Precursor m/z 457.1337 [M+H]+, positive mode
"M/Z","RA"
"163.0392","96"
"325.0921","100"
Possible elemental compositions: C33H16N2O (+0.4 ppm), C20H24O12 (-0.8 ppm), C19H22F2N4O5S (-3.2 ppm), C17H31Cl2N4O2PS (-4.0 ppm), C15H26FN4O7PS (+4.5 ppm); 168 CHNOPSFCl formulas within 5 ppm. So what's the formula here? C20H24O12. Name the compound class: Phenylpropanoids and polyketides > Coumarins and derivatives > Coumarin glycosides. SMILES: O=c1ccc2ccc(OC3OC(COC4OCC(O)(CO)C4O)C(O)C(O)C3O)cc2o1. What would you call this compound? apiosylskimmin. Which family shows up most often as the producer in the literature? Apiaceae. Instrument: Orbitrap ID-X. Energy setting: NCE 15.
